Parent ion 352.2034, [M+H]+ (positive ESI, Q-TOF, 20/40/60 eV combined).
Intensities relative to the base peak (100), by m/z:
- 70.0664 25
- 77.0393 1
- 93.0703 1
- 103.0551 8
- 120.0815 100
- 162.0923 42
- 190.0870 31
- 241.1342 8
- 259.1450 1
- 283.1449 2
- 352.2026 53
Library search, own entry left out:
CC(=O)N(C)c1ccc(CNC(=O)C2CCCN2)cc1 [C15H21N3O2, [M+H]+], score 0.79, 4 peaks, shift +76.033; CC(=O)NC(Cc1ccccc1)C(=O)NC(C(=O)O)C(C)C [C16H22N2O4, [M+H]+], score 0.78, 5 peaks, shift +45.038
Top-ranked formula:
C21H25N3O2
Total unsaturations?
11
What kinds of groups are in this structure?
amide, secondary amine, benzene ring, pyrrolidine
What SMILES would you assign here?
O=C(CC1CCCN1)NC(Cc1ccccc1)C(=O)Nc1ccccc1
